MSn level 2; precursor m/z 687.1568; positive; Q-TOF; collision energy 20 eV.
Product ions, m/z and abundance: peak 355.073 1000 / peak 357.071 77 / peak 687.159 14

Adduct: [2M+Na]+
Formula: C16H16N2O4S
